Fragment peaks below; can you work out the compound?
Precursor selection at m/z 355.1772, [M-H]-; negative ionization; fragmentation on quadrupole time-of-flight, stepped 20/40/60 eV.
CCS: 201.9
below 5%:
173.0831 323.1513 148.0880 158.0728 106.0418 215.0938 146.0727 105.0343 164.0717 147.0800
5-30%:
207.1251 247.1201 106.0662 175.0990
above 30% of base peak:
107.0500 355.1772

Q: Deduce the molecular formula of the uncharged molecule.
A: C19H24N4O3
Q: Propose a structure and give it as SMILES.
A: COC1CC(c2nc(C3CC3)n[nH]2)N(C(=O)COc2ccc(C)cc2)C1
